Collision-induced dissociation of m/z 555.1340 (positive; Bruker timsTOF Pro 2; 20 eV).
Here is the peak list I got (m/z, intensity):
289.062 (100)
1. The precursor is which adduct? [2M+Na]+
2. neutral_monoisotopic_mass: 266.0725
3. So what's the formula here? C12H14N2O3S
4. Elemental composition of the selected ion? C24H28N4NaO6S2+
5. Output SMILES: C1CCC(C(=O)O)N1C(=O)c1csc(C2CC2)n1
6. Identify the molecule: (2R)-1-(2-cyclopropyl-1,3-thiazole-4-carbonyl)pyrrolidine-2-carboxylic acid
